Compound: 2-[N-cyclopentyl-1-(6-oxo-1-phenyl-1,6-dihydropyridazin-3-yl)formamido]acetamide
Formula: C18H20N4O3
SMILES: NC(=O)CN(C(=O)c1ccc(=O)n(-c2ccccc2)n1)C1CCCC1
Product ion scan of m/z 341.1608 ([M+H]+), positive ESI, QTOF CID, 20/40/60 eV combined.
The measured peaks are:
strong (>30%): 77.039 [C6H5+] 115.055 199.051 [C11H7N2O2+] 228.077 [C12H10N3O2+] 296.140 [C17H18N3O2+] 341.161 [C18H21N4O3+]
medium (5-30%): 105.045 171.056 [C10H7N2O+] 256.072 [C13H10N3O3+] 324.135 [C18H18N3O3+]
weak (<5%): 217.061
Collision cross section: 261.0
